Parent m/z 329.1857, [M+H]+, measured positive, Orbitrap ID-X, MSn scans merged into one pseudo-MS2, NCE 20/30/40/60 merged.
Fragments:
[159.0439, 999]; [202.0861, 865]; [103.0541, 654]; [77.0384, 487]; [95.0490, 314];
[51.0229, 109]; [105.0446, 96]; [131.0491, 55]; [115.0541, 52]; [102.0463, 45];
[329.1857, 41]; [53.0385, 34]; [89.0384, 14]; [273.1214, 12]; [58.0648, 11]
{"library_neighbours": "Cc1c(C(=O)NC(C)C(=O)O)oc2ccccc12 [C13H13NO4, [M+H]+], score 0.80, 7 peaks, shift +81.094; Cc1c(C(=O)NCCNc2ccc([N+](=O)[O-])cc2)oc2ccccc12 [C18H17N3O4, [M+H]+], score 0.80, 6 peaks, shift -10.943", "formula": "C19H24N2O3", "precursor_ion": "C19H25N2O3+", "groups": "amide; tertiary amine; benzene ring; piperidine; furan", "smiles": "CCN1CCC2(CC1)OCCN2C(=O)c1oc2ccccc2c1C"}
